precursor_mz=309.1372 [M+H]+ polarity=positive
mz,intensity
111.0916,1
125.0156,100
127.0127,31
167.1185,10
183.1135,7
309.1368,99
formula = C16H21ClN2O2
rdbe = 7
smiles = Cc1nn(CC(O)COCc2ccc(Cl)cc2)c(C)c1C
instrument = Bruker timsTOF Pro 2
collision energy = 20 eV
ccs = 170.0
